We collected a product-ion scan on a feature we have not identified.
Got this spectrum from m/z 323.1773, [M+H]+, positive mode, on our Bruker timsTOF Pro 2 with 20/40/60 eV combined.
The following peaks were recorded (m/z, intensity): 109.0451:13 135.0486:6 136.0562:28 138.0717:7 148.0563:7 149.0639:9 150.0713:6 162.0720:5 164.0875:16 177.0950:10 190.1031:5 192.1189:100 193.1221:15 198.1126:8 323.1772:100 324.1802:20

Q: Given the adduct [M+H]+, what is the neutral mass? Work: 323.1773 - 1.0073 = 322.1700 Da.
Of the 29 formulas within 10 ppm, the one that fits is C17H23FN2O3 (+2.3 ppm, RDBE 7).
Fragment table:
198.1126 C10H16NO3+, loss of C7H8FN
192.1189 C12H15FN+, loss of C5H9NO3
177.0950 C11H12FN+, loss of C6H12NO3
164.0875 C10H11FN+, loss of C7H13NO3
149.0639 C9H8FN+, loss of C8H16NO3
136.0562 C8H7FN+, loss of C9H17NO3
109.0451 C7H6F+, loss of C10H18N2O3; fluorobenzyl
The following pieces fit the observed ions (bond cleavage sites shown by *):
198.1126 *CCCC(C*)NC(=O)C1COCCO1
192.1189 *C1CCCN(c2ccc(F)cc2C)C1
177.0950 *c1cc(F)ccc1N1CCCC(*)C1
109.0451 *c1ccc(F)cc1C
Result: N-[1-(4-fluoro-2-methylphenyl)piperidin-3-yl]-1,4-dioxane-2-carboxamide | C17H23FN2O3 | Cc1cc(F)ccc1N1CCCC(NC(=O)C2COCCO2)C1
